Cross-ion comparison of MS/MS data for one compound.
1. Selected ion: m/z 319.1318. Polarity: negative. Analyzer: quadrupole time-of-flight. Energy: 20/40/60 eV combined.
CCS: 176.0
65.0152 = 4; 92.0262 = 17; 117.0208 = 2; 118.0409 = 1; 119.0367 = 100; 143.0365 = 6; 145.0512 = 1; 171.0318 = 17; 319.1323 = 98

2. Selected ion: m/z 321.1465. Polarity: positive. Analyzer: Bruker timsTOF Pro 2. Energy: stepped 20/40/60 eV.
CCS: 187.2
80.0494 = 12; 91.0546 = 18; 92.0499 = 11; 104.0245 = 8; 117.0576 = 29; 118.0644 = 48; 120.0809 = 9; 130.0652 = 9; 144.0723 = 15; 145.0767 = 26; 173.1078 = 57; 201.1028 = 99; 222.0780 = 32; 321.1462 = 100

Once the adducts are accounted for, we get 320.1391 from 319.1318 as [M-H]-, 320.1392 from 321.1465 as [M+H]+.
FORMULA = C17H16N6O
FRAGMENTS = from the [M+H]+ precursor, 222.0780 C12H8N5+, 201.1028 C12H13N2O+, 173.1078 C11H13N2+, 118.0644 C8H8N+, 117.0576 C8H7N+
SMILES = N(c1cnc(C#N)cn1)C1CC(=O)N(C2CC2)C1c1cccnc1
NAME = 5-{[(2S,3R)-1-cyclopropyl-5-oxo-2-(pyridin-3-yl)pyrrolidin-3-yl]amino}pyrazine-2-carbonitrile
